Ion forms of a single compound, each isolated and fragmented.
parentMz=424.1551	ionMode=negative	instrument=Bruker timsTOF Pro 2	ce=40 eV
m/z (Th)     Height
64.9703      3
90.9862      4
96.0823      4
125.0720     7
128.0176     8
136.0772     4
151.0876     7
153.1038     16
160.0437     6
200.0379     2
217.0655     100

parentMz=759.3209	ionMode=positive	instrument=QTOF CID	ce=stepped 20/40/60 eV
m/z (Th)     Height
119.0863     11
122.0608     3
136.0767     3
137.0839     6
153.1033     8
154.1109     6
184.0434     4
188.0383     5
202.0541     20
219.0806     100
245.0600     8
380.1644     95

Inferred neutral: 379.1569 from 424.1551 as [M+HCOO]-, 379.1568 from 759.3209 as [2M+H]+
Question: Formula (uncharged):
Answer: C18H25N3O4S
Question: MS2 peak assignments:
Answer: from the [M+HCOO]- precursor, 217.0655 C8H13N2O3S-; 153.1038 C8H13N2O-; 151.0876 C8H11N2O-; 128.0176 C5H6NOS-; 125.0720 C6H9N2O-
Question: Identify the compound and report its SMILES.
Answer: O=S1(=O)CCC(C(=O)NC)C12CN(C(=O)NCc1cccc(CC)c1)C2
